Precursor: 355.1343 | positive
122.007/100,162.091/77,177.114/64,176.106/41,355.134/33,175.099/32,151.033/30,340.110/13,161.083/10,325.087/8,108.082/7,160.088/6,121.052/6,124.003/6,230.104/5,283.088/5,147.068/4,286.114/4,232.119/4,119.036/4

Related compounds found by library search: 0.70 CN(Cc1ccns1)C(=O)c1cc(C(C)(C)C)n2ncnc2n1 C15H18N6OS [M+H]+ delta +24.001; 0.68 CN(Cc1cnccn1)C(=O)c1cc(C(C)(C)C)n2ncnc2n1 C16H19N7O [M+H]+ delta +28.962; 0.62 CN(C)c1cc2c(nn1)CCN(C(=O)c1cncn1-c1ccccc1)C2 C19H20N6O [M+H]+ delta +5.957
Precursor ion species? [M+H]+
What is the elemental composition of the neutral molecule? C17H18N6OS
Label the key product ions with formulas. 340.110 C16H16N6OS+, 177.114 C9H13N4+, 175.099 C9H11N4+, 151.033 C7H7N2S+, 122.007 C6H4NS+
Structure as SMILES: CN(Cc1cc(C#N)cs1)C(=O)c1cc(C(C)(C)C)n2ncnc2n1
Which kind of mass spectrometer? Bruker timsTOF Pro 2
Energy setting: 40 eV
Collision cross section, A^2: 183.9
